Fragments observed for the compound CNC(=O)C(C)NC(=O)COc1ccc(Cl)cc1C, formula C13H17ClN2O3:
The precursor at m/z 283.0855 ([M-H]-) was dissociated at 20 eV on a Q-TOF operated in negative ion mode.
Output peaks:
(88.0402 0.11); (140.0274 0.02)
(141.0114 1.00); (166.0423 0.03)
(179.0137 0.06); (194.0386 0.12)
(212.0485 0.18); (225.0798 0.06)
